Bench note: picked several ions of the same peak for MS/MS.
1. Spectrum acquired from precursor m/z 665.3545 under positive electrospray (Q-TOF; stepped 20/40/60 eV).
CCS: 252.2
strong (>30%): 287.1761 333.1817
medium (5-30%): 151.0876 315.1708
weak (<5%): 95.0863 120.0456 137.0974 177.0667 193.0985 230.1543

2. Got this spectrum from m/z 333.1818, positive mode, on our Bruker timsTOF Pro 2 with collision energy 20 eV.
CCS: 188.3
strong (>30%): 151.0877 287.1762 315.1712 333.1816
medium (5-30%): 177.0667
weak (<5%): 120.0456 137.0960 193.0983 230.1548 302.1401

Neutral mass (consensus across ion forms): 332.1736 from 665.3545 as [2M+H]+; 332.1745 from 333.1818 as [M+H]+
{"formula": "C18H24N2O4", "fragments": "from the [2M+H]+ precursor, 333.1817 C18H25N2O4+; 315.1708 C18H23N2O3+; 287.1761 C17H23N2O2+; 193.0985 C10H13N2O2+; 151.0876 C8H11N2O+", "smiles": "CNC(=O)c1ccc(NC(=O)CC2(C(=O)O)CCCCCC2)cc1", "name": "1-({[4-(methylcarbamoyl)phenyl]carbamoyl}methyl)cycloheptane-1-carboxylic acid"}
